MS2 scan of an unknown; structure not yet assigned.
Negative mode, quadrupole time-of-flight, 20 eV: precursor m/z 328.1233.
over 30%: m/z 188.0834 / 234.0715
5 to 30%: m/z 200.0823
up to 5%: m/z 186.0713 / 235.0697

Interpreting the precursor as [M-H]- gives M = 328.1233 + 1.0073, i.e. 329.1306 Da.
Of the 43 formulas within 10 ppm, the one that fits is C16H19N5OS (-1.4 ppm, RDBE 10).
Reading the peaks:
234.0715 C11H12N3OS-, loss of C5H6N2
200.0823 C11H10N3O-, loss of C5H8N2S
188.0834 C10H10N3O-, loss of C6H8N2S
Product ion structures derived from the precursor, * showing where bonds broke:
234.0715 *NC(=O)Cn1c(CSC)nc2ccccc21
200.0823 *CNC(=O)Cn1c(C*)nc2ccccc21
Note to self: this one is CSCc1nc2ccccc2n1CC(=O)NCc1nc[nH]c1C, C16H19N5OS.
